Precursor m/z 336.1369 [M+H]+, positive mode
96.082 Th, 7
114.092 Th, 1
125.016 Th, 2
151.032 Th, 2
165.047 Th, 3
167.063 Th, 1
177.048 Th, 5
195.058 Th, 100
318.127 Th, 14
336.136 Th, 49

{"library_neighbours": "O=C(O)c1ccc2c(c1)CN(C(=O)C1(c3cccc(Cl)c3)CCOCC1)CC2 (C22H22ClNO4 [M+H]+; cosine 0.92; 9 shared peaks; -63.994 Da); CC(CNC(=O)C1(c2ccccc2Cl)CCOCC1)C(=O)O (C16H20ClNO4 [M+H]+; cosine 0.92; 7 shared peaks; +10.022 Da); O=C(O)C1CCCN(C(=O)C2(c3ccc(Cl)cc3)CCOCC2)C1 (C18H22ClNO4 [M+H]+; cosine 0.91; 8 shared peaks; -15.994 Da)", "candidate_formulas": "C18H22ClNO3 (+2.4 ppm), C13H20ClF2N5O (-8.4 ppm), C11H21N5O5S (+9.8 ppm); 58 CHNOPSFCl formulas within 10 ppm", "formula": "C18H22ClNO3", "fragments": "318.127 C18H21ClNO2+; 195.058 C11H12ClO+; 177.048 C11H10Cl+; 165.047 C10H10Cl+; 96.082 C6H10N+", "neutral_losses": "H2O (water) to 318.127", "diagnostic_ions": "125.016 = chlorobenzyl", "smiles": "Clc1cccc(C2(C(=O)N3CC(O)C4(CC4)C3)CCOCC2)c1", "instrument": "Bruker timsTOF Pro 2", "collision_energy": "20 eV", "ccs": "174.3"}
